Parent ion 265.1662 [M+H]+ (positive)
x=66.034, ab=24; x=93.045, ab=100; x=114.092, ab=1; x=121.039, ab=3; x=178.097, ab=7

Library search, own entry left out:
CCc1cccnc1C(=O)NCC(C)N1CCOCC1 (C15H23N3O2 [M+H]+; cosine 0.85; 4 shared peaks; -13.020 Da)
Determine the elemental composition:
C13H20N4O2
Translate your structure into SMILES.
Cc1cnc(C(=O)N(C)CCN2CCOCC2)cn1
Can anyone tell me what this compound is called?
N,5-dimethyl-N-[2-(morpholin-4-yl)ethyl]pyrazine-2-carboxamide
Which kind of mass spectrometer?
Bruker timsTOF Pro 2
CE:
60 eV
CCS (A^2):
162.1
